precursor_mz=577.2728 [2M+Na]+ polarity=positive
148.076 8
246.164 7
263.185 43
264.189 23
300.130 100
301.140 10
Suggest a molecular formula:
C14H19N3O3
Which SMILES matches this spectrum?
CCOc1ccc(C(=O)N2CCCC(C(N)=O)C2)cn1
What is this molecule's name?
1-(6-ethoxypyridine-3-carbonyl)piperidine-3-carboxamide
Instrument:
Bruker timsTOF Pro 2
Collision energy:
40 eV
Collision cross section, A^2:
240.4
